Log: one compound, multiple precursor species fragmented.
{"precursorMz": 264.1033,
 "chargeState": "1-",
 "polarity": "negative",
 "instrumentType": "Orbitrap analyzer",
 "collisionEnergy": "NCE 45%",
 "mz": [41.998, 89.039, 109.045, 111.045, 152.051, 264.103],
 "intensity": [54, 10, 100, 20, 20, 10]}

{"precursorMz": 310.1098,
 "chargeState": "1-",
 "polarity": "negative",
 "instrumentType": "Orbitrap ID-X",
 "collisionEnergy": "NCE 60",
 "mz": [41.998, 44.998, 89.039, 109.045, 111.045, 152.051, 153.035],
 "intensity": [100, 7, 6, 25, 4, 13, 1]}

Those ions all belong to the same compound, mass 265.1106 from 264.1033 as [M-H]-, 265.1116 from 310.1098 as [M+HCOO]-.
Q: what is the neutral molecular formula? C14H16FNO3. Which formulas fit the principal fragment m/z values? from the [M-H]- precursor, 111.045 C6H7O2-; 109.045 C7H6F-; 89.039 C7H5-; 41.998 CNO-. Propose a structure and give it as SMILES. Cc1ccc(F)cc1C(=O)NC1CCC(C(=O)O)C1.
